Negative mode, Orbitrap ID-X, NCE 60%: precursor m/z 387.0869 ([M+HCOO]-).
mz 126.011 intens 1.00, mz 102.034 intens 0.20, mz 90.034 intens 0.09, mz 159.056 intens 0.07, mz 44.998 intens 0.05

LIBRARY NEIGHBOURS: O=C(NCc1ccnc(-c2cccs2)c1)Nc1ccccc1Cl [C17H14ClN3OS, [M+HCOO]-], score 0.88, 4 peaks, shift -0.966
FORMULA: C17H15ClN4O2
PRECURSOR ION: C18H16ClN4O4-
GROUPS: urea; benzene ring; aryl chloride
SMILES: Cn1nc(CNC(=O)Nc2ccccc2Cl)c2ccccc2c1=O
